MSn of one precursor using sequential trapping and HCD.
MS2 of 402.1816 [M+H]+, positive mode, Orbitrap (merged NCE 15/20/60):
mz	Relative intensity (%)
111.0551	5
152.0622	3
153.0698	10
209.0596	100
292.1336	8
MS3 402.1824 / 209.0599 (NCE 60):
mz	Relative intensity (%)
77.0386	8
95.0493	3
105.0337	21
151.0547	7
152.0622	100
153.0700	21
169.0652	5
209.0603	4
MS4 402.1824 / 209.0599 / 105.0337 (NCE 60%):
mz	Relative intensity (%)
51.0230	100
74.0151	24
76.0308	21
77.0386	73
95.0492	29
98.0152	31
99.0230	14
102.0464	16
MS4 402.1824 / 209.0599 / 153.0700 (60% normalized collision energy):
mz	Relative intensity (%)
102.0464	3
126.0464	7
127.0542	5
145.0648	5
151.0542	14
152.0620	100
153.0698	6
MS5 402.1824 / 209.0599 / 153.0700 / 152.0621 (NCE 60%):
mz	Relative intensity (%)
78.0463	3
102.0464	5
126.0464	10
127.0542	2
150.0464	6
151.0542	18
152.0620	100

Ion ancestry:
C24H24N3O3+, minus C10H15N3O gives C14H9O2+, minus C7H4O gives C7H5O+
C24H24N3O3+, minus C10H15N3O gives C14H9O2+, minus C2O2 gives C12H9+, minus H gives C12H8+
{"formula": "C24H23N3O3", "smiles": "Cc1nccc(OC2CCN(C(=O)c3ccccc3C(=O)c3ccccc3)CC2)n1"}
